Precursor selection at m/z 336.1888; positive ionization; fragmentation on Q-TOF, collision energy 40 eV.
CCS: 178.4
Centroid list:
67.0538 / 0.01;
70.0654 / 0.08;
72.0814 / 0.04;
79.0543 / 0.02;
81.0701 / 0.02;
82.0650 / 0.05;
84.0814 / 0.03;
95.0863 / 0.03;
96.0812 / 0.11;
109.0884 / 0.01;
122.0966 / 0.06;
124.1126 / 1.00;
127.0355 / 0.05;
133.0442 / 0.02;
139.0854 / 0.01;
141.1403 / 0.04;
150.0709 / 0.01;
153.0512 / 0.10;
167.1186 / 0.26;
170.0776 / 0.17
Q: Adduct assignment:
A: [M+H]+
Q: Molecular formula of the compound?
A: C18H23F2N3O
Q: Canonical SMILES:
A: O=C(NC1CCN(C2CC2)CC1)NC1CC1c1c(F)cccc1F
